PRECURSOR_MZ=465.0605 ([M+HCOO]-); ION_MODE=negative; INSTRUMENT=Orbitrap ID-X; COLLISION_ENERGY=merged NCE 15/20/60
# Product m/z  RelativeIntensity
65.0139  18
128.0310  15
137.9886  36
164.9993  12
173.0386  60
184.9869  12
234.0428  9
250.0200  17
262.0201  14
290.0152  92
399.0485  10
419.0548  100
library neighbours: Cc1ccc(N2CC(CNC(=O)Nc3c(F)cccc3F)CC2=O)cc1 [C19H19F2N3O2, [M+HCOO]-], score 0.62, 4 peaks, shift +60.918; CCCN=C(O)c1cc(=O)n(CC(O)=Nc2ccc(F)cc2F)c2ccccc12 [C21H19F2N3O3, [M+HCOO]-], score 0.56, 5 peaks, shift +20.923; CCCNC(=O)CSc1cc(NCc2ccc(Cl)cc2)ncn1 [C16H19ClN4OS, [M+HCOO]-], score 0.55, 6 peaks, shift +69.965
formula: C19H15ClF2N4OS
fragments: 419.0548 C19H14ClF2N4OS-; 399.0485 C19H13ClFN4OS-
neutral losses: CH2O2 (formic acid from the adduct) to 419.0548
groups: amide, thioether, benzene ring, pyrimidine, aryl fluoride, aryl chloride
smiles: O=C(CSc1cc(NCc2ccc(Cl)cc2)ncn1)Nc1cc(F)ccc1F
